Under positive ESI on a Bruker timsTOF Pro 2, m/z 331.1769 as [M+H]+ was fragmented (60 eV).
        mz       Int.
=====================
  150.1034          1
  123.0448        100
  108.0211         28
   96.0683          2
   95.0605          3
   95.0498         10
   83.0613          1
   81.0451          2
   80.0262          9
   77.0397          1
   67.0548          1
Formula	C17H22N4O3
Smiles	CCc1occc1C(=O)NC1CCC(=O)N(C)C1c1ccnn1C
